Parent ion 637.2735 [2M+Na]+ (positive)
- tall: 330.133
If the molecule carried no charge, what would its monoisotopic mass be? 307.1420
Based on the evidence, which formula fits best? C16H21NO5
MS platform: Bruker timsTOF Pro 2
Collision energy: 40 eV
CCS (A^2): 228.1
